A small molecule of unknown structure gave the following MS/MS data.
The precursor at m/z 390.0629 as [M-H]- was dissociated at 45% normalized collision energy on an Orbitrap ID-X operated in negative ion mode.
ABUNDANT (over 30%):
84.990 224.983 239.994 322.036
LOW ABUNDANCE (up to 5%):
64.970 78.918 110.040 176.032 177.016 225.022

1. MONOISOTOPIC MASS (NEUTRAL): 391.0701
2. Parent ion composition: C16H15F3NO5S-
3. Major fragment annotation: 322.036 C15H10F2NO3S-; 84.990 CF3O-; 64.970 HO2S-
4. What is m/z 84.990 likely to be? CF3O-
5. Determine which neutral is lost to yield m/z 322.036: CH5FO2
6. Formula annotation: C16H16F3NO5S
7. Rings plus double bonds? 8
8. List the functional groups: alcohol, sulfonamide, benzene ring, furan, trifluoromethyl
9. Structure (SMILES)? O=S(=O)(NCC(O)(c1ccco1)C1CC1)c1ccc(OC(F)(F)F)cc1
